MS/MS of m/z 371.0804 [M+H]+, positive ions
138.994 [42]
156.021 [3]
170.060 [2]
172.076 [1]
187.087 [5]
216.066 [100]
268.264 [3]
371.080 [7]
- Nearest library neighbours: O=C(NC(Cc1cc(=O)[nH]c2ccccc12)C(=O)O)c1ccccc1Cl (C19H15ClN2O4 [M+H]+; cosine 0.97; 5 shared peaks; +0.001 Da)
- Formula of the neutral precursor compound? C19H15ClN2O4
- Product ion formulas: 216.066 C12H10NO3+, 187.087 C11H11N2O+, 138.994 C7H4ClO+
- Which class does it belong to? Benzoic acids and derivatives
- Translate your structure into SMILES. O=C(NC(Cc1cc(=O)[nH]c2ccccc12)C(=O)O)c1ccc(Cl)cc1
- Name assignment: rebamipide
- Instrument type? Orbitrap ID-X
- Collision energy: NCE 20
